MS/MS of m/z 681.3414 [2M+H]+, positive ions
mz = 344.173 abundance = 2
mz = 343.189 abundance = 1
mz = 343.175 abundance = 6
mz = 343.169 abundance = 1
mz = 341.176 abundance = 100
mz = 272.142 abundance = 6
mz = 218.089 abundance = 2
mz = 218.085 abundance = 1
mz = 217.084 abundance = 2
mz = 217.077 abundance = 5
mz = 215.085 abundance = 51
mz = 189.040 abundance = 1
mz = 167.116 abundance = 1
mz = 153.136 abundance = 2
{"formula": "C14H24N6O2S", "fragments": "341.176 C14H25N6O2S+, 272.142 C12H22N3O2S+, 215.085 C9H15N2O2S+", "smiles": "O=S(=O)(NC(C)Cn1cncn1)c1c(C)nn(CC(C)C)c1C", "instrument": "Bruker timsTOF Pro 2", "collision_energy": "stepped 20/40/60 eV", "ccs": "259.2"}
